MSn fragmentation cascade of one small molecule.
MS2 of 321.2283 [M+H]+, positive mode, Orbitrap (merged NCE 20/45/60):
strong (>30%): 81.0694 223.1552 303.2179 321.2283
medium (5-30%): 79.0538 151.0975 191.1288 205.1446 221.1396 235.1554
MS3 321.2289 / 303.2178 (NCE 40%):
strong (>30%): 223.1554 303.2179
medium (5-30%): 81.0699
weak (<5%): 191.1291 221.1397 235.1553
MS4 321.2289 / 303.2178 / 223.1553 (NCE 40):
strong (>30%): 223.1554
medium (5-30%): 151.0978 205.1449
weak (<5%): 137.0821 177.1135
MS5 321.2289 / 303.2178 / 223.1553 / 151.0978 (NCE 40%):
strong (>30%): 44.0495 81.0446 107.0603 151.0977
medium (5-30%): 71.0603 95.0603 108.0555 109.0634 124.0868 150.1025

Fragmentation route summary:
C17H29N4O2+, minus H2O gives C17H27N4O+, minus C6H8 gives C11H19N4O+, minus C4H8O gives C7H11N4+
Q: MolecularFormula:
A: C17H28N4O2
Q: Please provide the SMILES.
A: CN(CC1(O)CCCC1)c1cc(N2CCCC(CO)C2)ncn1
